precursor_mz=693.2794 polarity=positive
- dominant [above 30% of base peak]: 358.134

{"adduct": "[2M+Na]+", "neutral_mass": "335.1445", "formula": "C17H19F2N3O2", "precursor_ion": "C34H38F4N6NaO4+", "instrument": "Bruker timsTOF Pro 2", "collision_energy": "20 eV", "ccs": "259.0"}
